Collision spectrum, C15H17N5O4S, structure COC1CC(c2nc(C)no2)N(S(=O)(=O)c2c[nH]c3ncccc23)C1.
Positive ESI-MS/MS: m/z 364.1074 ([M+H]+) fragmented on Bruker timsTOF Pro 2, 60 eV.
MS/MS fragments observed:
68.0506	3	C4H6N+
78.0346	7	C5H4N+
90.0346	4
91.0419	3
100.0763	5	C5H10NO+
105.0455	3	C6H5N2+
117.0456	25	C7H5N2+
118.0529	16	C7H6N2+
133.0405	100	C7H5N2O+
181.0076	3	C7H5N2O2S+
Ion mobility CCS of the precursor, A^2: 180.9
